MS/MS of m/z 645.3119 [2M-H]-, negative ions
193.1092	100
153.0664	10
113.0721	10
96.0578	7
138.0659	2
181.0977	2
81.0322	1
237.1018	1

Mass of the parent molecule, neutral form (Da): 323.1594. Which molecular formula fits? C14H21N5O4. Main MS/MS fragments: 193.1092 C9H13N4O-, 153.0664 C7H9N2O2-, 113.0721 C5H9N2O-. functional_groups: carboxylic acid, amide, urea, pyrrolidine, pyrazole. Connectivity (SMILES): CC(C)NC(=O)N1CCCC1C(=O)Nc1ccn(CC(=O)O)n1. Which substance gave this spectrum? 2-{3-[(2S)-1-[(propan-2-yl)carbamoyl]pyrrolidine-2-amido]-1H-pyrazol-1-yl}acetic acid. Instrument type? Bruker timsTOF Pro 2. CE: 60 eV. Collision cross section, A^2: 241.7.
